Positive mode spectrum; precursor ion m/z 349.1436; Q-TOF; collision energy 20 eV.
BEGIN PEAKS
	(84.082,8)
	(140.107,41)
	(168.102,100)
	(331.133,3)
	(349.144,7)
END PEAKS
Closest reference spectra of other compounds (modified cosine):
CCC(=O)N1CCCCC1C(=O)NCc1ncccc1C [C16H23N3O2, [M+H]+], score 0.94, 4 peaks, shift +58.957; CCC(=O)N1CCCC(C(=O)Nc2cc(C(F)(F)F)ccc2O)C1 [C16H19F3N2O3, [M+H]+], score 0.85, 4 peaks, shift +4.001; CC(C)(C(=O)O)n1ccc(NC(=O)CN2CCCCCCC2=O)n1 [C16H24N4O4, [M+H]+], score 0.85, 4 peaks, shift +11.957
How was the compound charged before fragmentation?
[M+H]+
Possible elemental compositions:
C17H21ClN4O2 (+2.9 ppm), C10H18ClFN10O (+7.4 ppm), C14H22ClF5N2 (-8.2 ppm), C17H18F2N4O2 (-9.9 ppm), C15H20ClF3N4 (+10.0 ppm); 82 CHNOPSFCl formulas within 10 ppm
Neutral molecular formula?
C17H21ClN4O2
Which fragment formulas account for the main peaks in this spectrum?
168.102 C9H14NO2+; 140.107 C8H14NO+; 84.082 C5H10N+
Substance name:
N-({6-chloroimidazo[1,2-a]pyridin-2-yl}methyl)-1-propanoylpiperidine-2-carboxamide
Proposed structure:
Clc1ccc2nc(CNC(=O)C3CCCCN3C(=O)CC)cn2c1
